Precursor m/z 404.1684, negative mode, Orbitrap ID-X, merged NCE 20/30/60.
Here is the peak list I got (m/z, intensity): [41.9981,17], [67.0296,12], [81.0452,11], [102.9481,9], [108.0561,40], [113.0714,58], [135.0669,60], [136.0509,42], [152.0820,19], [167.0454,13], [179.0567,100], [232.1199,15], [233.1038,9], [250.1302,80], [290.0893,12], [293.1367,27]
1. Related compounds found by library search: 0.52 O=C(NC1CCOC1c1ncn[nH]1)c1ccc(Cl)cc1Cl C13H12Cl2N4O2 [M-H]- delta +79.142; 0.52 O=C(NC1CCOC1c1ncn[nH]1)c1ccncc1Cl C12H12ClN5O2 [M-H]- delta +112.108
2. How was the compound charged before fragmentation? [M-H]-
3. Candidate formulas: C14H27ClF3N5O3 (+0.6 ppm), C15H31ClF2N3O3P (-0.7 ppm), C17H23N7O5 (-1.0 ppm), C22H28FNO3S (-4.2 ppm); 55 CHNOPSFCl formulas within 5 ppm
4. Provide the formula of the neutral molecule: C17H23N7O5
5. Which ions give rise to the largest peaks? 293.1367 C12H17N6O3-, 250.1302 C11H16N5O2-, 179.0567 C7H7N4O2-, 113.0714 C5H9N2O-, 108.0561 C5H6N3-
6. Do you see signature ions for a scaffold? 41.9981 = cyanate
7. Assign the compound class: Organic acids and derivatives > Carboxylic acids and derivatives > Amino acids, peptides, and analogues
8. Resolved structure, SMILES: CN1C(=O)CC(C(=O)NC(Cc2cnc[nH]2)C(=O)N2CCCC2C(N)=O)NC1=O
9. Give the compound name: Taltirelin
